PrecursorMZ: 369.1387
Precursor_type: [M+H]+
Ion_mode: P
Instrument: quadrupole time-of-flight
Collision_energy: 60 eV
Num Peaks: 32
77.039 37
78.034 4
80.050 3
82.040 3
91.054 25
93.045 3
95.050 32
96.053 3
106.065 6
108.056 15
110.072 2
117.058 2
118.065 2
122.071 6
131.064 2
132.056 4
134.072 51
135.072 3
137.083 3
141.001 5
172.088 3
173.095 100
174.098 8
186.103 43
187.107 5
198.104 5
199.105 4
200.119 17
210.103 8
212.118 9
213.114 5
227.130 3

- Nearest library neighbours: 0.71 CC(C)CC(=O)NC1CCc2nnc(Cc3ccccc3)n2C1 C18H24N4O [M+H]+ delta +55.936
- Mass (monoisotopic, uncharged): 368.1307
- Determine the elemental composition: C19H20N4O2S
- Which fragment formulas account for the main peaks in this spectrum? 200.119 C12H14N3+, 186.103 C11H12N3+, 134.072 C7H8N3+, 91.054 C7H7+, 77.039 C6H5+
- Identify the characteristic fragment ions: 91.054 = benzyl/tropylium; 77.039 = phenyl
- Please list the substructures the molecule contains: sulfonamide, benzene ring
- Any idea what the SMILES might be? O=S(=O)(NC1CCc2nnc(Cc3ccccc3)n2C1)c1ccccc1
